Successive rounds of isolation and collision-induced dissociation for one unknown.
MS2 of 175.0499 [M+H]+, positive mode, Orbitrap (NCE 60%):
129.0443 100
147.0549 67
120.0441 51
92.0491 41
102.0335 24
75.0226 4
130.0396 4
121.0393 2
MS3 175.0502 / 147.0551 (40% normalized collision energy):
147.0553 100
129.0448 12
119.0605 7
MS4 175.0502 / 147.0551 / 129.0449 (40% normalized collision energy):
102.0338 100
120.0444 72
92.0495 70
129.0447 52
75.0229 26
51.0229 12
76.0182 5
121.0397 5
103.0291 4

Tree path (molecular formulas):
C9H7N2O2+, minus CO gives C8H7N2O+, minus H2O gives C8H5N2+
- Formula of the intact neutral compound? C9H6N2O2
- Structure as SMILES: O=C(O)c1ccc2cccnc2n1
